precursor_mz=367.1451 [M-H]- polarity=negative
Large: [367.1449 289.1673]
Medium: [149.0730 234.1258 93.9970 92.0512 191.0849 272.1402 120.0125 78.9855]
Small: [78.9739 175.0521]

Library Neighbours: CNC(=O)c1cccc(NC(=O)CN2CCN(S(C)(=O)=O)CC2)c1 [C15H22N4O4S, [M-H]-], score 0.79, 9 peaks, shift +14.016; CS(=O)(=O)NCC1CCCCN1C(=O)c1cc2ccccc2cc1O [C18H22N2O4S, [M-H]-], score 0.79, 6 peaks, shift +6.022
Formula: C16H24N4O4S
Fragments: 289.1673 C15H21N4O2-; 272.1402 C15H18N3O2-; 234.1258 C12H16N3O2-; 191.0849 C7H15N2O2S-; 149.0730 C8H9N2O-; 120.0125 C3H6NO2S-; 93.9970 CH4NO2S-; 92.0512 C6H6N-
Smiles: CNC(=O)c1cccc(NC(=O)CN2CCCN(S(C)(=O)=O)CC2)c1
Instrument: Bruker timsTOF Pro 2
Collision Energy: stepped 20/40/60 eV
Ccs: 189.1
